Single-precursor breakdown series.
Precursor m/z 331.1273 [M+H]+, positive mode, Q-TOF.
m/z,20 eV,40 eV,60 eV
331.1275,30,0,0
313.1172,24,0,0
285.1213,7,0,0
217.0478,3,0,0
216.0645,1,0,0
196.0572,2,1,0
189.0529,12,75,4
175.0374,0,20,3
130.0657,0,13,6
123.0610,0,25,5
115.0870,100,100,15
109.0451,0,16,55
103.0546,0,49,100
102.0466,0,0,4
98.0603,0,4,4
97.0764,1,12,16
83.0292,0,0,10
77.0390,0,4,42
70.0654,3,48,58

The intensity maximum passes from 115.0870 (C5H11N2O+) at low energy to 103.0546 (C8H7+) at high energy.
Question: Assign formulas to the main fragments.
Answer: 313.1172 C15H16F3N2O2+, 189.0529 C9H8F3O+, 175.0374 C8H6F3O+, 115.0870 C5H11N2O+, 103.0546 C8H7+, 97.0764 C5H9N2+, 77.0390 C6H5+, 70.0654 C4H8N+
Question: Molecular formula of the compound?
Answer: C15H17F3N2O3
Question: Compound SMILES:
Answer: O=C(CCc1ccccc1OC(F)(F)F)NC1CCCNC1=O
